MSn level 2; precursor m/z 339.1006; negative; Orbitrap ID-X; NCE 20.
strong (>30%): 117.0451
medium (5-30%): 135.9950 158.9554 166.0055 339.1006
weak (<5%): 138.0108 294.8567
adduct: [M-H]-
neutral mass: 340.1091
formula: C18H17ClN4O
precursor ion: C18H16ClN4O-
fragments: 166.0055 C8H5ClNO-, 138.0108 C7H5ClN-, 117.0451 C7H5N2-
smiles: O=C(NCc1ccc(Cl)cc1)N1CC(n2cnc3ccccc32)C1
